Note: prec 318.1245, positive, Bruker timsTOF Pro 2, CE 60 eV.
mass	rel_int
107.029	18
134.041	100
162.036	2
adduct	[M+H]+
formula	C16H16FN3O3
precursor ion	C16H17FN3O3+
fragments	134.041 C8H5FN+
smiles	CC1CN(C(=O)c2cc(=O)[nH]c3cc(F)ccc23)CC1C(N)=O
name	(3S,4S)-1-(7-fluoro-2-oxo-1,2-dihydroquinoline-4-carbonyl)-4-methylpyrrolidine-3-carboxamide
